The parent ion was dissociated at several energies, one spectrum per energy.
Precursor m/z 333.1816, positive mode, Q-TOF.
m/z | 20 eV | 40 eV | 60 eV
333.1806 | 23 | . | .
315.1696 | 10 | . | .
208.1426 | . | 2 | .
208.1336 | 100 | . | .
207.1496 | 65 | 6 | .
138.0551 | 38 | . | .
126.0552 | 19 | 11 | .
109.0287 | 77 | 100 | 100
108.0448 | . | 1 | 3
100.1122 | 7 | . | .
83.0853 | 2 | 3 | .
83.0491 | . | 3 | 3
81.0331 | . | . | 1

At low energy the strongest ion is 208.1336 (C12H18NO2+), but at high energy 109.0287 (C6H5O2+) outgrows it.
1. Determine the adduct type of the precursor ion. [M+H]+
2. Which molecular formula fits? C18H24N2O4
3. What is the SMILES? C(C)(C)C(C)(CNC(=O)c1ccoc1C)NC(=O)c1ccoc1C
